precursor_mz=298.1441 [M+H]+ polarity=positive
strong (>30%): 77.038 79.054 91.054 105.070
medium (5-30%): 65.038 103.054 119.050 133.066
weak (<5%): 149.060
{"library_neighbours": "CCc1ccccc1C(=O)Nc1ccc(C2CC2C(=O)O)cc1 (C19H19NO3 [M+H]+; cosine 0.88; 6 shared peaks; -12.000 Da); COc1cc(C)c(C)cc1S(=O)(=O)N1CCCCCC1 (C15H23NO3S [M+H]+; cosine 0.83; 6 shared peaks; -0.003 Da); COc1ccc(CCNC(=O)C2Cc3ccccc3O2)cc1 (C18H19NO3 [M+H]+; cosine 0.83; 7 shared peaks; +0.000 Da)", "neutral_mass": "297.1365", "candidate_formulas": "C18H19NO3 (+1.1 ppm), C11H19N7OS (-1.2 ppm), C15H20FNO4 (-2.7 ppm), C8H20FN7O2S (-5.0 ppm), C16H16FN5 (-7.2 ppm); 26 CHNOPSFCl formulas within 10 ppm", "formula": "C18H19NO3", "fragments": "133.066 C9H9O+; 119.050 C8H7O+; 105.070 C8H9+; 103.054 C8H7+; 91.054 C7H7+; 79.054 C6H7+; 77.038 C6H5+; 65.038 C5H5+", "smiles": "Cc1ccc(C(=O)NCCc2ccc3c(c2)OCO3)cc1C", "instrument": "Bruker timsTOF Pro 2", "collision_energy": "60 eV", "ccs": "171.4"}
